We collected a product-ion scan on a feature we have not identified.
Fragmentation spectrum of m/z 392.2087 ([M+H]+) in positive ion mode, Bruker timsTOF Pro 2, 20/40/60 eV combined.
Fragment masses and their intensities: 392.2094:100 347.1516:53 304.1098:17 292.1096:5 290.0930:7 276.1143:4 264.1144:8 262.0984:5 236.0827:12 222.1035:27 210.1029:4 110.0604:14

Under [M+H]+, neutral M equals 392.2087 - 1.0073 = 391.2014 Da.
Considering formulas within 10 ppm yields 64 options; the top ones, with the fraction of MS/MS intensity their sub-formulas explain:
C11H30FN7O5S +0.3 ppm, 84%
C13H27FN9O2P +1.2 ppm, 93%
C22H25N5O2 +1.5 ppm, 100%
C14H29N7O4S +3.2 ppm, 75%
C17H26ClN9 +3.7 ppm, 73%
Fragment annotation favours C22H25N5O2, with a +1.5 ppm error and RDBE of 13.
Fragment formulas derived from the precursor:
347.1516 C20H19N4O2+, loss of dimethylamine or ethylamine (C2H7N)
304.1098 C18H14N3O2+, loss of C4H12N2
290.0930 C17H12N3O2+, loss of C5H14N2
264.1144 C16H14N3O+, loss of C6H12N2O
236.0827 C14H10N3O+, loss of C8H16N2O
222.1035 C14H12N3+, loss of C8H14N2O2
110.0604 C6H8NO+, loss of C16H18N4O
Assigned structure CN(C)CCN1CC(C(=O)Nc2cccc(-c3nc4ccccc4[nH]3)c2)CC1=O; molecular formula C22H25N5O2.
